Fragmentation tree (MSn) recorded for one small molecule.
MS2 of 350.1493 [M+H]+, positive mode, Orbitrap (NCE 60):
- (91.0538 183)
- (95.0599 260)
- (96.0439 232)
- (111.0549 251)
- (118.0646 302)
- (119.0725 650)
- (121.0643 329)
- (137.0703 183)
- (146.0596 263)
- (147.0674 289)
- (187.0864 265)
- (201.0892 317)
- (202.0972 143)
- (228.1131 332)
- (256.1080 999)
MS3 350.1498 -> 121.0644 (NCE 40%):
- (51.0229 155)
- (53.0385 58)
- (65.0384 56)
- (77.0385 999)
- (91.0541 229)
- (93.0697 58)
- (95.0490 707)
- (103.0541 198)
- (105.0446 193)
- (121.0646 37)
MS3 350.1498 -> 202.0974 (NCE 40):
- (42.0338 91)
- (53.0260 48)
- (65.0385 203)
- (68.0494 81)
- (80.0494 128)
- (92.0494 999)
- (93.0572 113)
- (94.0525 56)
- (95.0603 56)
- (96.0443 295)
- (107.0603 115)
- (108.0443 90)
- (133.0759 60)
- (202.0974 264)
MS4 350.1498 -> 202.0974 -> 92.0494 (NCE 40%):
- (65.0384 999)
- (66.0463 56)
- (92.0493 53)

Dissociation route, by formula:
C20H20N3O3+ -(C12H11N3O2)-> C8H9O+
C20H20N3O3+ -(C9H8O2)-> C11H12N3O+ -(C5H6N2O)-> C6H6N+
{"formula": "C20H19N3O3", "smiles": "Cc1ccc(Oc2ccc(NC(=O)C(C)Oc3ccccc3)cc2)nn1"}
